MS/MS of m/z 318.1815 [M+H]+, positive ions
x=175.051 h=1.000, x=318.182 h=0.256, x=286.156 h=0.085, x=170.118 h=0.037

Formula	C17H23N3O3
Fragments	286.156 C16H20N3O2+; 175.051 C9H7N2O2+; 170.118 C9H16NO2+
Groups	amide, methoxy, furan, pyrazole
Smiles	COCC1CCCCN(C(=O)c2cn(C)nc2-c2ccoc2)C1
Instrument	Bruker timsTOF Pro 2
Collision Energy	20 eV
Ccs	172.5
